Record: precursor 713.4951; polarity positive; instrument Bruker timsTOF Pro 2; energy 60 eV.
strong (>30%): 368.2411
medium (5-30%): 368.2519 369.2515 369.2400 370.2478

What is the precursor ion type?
[2M+Na]+
Monoisotopic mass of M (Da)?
345.2529
Formula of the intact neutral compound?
C19H31N5O
